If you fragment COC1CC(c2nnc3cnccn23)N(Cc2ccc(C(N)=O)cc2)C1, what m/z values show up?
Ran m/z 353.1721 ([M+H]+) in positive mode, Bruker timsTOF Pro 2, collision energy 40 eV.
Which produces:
> 30 % at m/z 134.0605 [C8H8NO+]; 233.1292 [C13H17N2O2+].
5–30 % at m/z 106.0657 [C7H8N+]; 201.1036 [C12H13N2O+].
